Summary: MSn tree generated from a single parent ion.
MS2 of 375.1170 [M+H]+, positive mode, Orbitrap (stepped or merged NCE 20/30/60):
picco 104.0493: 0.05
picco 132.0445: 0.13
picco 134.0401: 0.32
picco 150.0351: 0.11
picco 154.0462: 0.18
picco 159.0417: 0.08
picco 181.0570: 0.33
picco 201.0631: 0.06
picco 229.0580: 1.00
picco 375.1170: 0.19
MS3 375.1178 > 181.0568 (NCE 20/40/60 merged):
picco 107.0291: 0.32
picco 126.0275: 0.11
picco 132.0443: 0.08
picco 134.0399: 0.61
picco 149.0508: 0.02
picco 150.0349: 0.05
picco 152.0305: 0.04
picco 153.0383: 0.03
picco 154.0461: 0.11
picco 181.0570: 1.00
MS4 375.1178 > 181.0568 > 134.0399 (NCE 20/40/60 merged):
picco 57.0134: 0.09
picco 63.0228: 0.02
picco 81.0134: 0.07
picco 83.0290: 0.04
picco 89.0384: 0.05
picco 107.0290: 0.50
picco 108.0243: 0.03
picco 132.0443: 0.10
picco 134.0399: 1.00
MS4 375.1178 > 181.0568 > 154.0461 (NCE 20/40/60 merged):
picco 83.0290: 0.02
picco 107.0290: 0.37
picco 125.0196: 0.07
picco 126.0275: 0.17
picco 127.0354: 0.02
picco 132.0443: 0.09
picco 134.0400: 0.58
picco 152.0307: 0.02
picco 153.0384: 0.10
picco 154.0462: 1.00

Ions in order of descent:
C17H14F3N6O+ -(C8H7FN4O)-> C9H7F2N2+ -(CH2FN)-> C8H5FN+
C17H14F3N6O+ -(C8H7FN4O)-> C9H7F2N2+ -(CHN)-> C8H6F2N+
{"formula": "C17H13F3N6O", "class": "Organoheterocyclic compounds > Azoles > Tetrazoles", "smiles": "O=C(Cn1nnc(-c2ccccc2)n1)NN=Cc1ccccc1C(F)(F)F"}
